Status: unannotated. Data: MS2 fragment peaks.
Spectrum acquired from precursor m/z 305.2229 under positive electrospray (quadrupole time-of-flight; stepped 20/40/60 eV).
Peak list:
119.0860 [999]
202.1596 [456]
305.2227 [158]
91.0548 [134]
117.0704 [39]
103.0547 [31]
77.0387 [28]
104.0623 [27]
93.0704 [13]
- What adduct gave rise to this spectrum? [M+H]+
- So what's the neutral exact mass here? 304.2151
- Annotated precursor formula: C18H29N2O2+
- Which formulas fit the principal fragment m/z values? 202.1596 C14H20N+; 119.0860 C9H11+; 117.0704 C9H9+; 103.0547 C8H7+; 91.0548 C7H7+
- m/z 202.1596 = C14H20N+
- Anyone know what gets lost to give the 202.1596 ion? C4H9NO2
- Any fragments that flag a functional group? 91.0548 = benzyl/tropylium, 77.0387 = phenyl
- Which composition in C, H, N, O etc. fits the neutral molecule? C18H28N2O2
- From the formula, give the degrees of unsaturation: 6
- What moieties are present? carboxylic acid, tertiary amine, benzene ring, piperidine
- Any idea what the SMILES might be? CCN(CC(=O)O)C1CCN(Cc2c(C)cccc2C)CC1
